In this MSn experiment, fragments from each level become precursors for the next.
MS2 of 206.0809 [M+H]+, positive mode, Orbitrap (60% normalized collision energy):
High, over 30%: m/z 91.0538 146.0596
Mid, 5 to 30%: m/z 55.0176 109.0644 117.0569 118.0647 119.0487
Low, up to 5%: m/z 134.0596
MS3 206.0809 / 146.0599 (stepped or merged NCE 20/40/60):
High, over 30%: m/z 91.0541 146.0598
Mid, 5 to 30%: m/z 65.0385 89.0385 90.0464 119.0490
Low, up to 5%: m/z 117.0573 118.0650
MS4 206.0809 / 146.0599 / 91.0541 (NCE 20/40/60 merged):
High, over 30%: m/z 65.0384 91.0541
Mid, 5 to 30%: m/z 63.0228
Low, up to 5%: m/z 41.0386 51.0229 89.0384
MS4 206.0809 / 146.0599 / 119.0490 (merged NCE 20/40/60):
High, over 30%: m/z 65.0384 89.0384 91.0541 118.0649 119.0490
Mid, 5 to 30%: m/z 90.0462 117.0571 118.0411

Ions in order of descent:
C11H12NO3+, minus C2H4O2 gives C9H8NO+, minus C2HNO gives C7H7+
C11H12NO3+, minus C2H4O2 gives C9H8NO+, minus CHN gives C8H7O+
Question: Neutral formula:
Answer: C11H11NO3
Question: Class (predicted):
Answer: Organoheterocyclic compounds > Isoindoles and derivatives
Question: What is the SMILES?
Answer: O=C(O)CCN1Cc2ccccc2C1=O
